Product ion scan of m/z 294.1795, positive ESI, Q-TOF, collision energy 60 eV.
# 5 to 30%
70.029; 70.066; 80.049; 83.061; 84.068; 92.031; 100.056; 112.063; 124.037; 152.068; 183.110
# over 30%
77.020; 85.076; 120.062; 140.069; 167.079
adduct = [M+H]+
candidate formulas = C13H22F3N3O (+2.5 ppm), C10H24ClN7O (-2.9 ppm), C10H23N5O5 (+7.9 ppm); 14 CHNOPSFCl formulas within 10 ppm
formula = C13H22F3N3O
precursor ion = C13H23F3N3O+
fragments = 167.079 C6H10F3N2+, 152.068 C6H9F3N+, 140.069 C5H9F3N+, 120.062 C5H8F2N+, 92.031 C3H4F2N+, 85.076 C4H9N2+, 77.020 C3H3F2+, 70.029 C3H4NO+
smiles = CC(N1CCN(C(=O)NCCC2CC2)CC1)C(F)(F)F
